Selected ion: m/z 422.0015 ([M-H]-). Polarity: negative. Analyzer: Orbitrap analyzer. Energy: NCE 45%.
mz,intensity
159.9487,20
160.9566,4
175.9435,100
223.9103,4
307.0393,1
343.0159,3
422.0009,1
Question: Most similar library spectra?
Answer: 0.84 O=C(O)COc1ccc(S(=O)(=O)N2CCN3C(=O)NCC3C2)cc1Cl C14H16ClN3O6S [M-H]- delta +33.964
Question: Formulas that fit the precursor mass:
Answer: C10H14Cl2F2N5O5P (+2.4 ppm), C19H15Cl2NO4S (-2.6 ppm), C18H6F5N3O2S (-3.1 ppm), C21H11ClFN3S2 (+4.9 ppm); 140 CHNOPSFCl formulas within 5 ppm
Question: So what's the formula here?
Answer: C19H15Cl2NO4S
Question: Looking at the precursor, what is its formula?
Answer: C19H14Cl2NO4S-
Question: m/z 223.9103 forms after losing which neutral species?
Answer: C13H12NO
Question: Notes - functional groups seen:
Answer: phenol, methoxy, aniline nitrogen, sulfonamide, benzene ring, aryl chloride
Question: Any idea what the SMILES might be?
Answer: O=S(=O)(Nc1cc(-c2ccccc2)ccc1OC)c1cc(Cl)cc(Cl)c1O
